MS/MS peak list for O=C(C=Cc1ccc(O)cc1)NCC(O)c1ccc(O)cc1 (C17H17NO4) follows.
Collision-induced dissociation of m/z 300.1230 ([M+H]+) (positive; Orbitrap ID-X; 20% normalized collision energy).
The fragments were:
	282.1131 | 7
	147.0438 | 100
